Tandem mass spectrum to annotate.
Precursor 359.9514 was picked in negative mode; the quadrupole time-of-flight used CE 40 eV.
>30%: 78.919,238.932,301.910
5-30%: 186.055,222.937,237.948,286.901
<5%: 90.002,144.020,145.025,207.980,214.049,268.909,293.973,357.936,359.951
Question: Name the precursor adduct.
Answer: [M-H]-
Question: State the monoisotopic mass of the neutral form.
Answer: 360.9595
Question: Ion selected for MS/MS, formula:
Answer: C10H10BrF3NO3S-
Question: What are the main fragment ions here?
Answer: 301.910 C7H4BrF3NO2S-; 286.901 C7H3BrF3O2S-; 222.937 C7H3BrF3-; 145.025 C7H4F3-; 78.919 Br-
Question: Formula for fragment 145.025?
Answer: C7H4F3-
Question: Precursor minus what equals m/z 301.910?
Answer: C3H6O
Question: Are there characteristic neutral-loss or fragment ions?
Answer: 78.919 = bromide
Question: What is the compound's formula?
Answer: C10H11BrF3NO3S
Question: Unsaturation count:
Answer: 4
Question: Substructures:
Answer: alcohol, sulfonamide, benzene ring, trifluoromethyl, aryl bromide
Question: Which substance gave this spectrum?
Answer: 4-bromo-N-(1-hydroxypropan-2-yl)-3-(trifluoromethyl)benzene-1-sulfonamide
Question: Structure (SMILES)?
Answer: CC(CO)NS(=O)(=O)c1ccc(Br)c(C(F)(F)F)c1
